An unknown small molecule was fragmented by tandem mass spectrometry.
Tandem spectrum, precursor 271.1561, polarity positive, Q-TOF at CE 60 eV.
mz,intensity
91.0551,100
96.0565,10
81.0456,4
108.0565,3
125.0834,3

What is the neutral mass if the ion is [M+H]+? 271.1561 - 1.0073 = 270.1488 Da.
Taking C15H18N4O from the 16 candidates at 10 ppm (+2.8 ppm error, RDBE 9).
Interpretation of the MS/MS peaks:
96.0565 C4H6N3+, loss of C11H13NO
91.0551 C7H7+, loss of C8H12N4O; benzyl/tropylium
81.0456 C4H5N2+, loss of C11H14N2O
Result: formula C15H18N4O, SMILES CCC(C(=O)NCc1nccc(N)n1)c1ccccc1
